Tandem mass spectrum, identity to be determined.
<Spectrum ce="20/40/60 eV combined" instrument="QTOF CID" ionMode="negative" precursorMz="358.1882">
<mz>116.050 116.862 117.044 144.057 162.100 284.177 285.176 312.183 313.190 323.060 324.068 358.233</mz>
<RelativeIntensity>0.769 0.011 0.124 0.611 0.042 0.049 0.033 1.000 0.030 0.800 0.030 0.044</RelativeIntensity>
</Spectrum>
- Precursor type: [M+HCOO]-
- Which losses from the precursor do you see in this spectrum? CH2O2 (formic acid from the adduct) to 312.183
- So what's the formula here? C17H23N5O
- Can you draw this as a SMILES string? O=C(NCCn1cc(-c2ccccc2)nn1)N1CCCCCC1
